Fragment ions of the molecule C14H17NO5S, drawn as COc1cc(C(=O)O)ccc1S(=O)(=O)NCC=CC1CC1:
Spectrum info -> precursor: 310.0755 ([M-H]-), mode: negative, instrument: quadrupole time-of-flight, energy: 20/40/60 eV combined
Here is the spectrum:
#M/Z  relative abundance  Annotation
64.9693  31  HO2S-
77.9646  29  NO2S-
91.0180  29  C6H3O-
107.0369  127
108.0207  24  C6H4O2-
141.0010  100  C6H5O2S-
153.9965  37  C6H4NO2S-
155.9886  30  C6H4O3S-
156.9954  25  C6H5O3S-
160.0436  318  C6H10NO2S-
171.0116  31  C7H7O3S-
186.0231  893  C7H8NO3S-
206.0279  30  C10H8NO2S-
234.0591  33  C12H12NO2S-
251.0620  121  C12H13NO3S-
266.0859  1000  C13H16NO3S-
310.0747  359  C14H16NO5S-
Ion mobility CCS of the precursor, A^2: 172.6
